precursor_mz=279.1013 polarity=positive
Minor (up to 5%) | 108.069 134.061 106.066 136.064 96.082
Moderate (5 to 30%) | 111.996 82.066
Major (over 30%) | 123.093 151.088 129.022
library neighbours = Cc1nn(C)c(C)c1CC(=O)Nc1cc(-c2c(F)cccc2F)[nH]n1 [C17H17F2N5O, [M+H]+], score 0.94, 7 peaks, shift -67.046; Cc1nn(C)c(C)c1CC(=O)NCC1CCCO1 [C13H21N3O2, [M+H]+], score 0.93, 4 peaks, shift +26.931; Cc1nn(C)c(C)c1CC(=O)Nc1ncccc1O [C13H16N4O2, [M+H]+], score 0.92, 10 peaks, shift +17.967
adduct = [M+H]+
neutral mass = 278.0934
candidate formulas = C8H12F2N6O3 (+0.5 ppm), C5H17Cl2FN8 (+1.1 ppm), C13H15ClN4O (+2.1 ppm), C13H14F4O2 (+3.7 ppm), C12H20Cl2N2O (-4.5 ppm); 34 CHNOPSFCl formulas within 10 ppm
formula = C13H15ClN4O
groups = amide, pyridine, pyrazole, aryl chloride
smiles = Cc1nn(C)c(C)c1CC(=O)Nc1cc(Cl)ccn1
instrument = Bruker timsTOF Pro 2
collision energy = 40 eV
ccs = 165.6
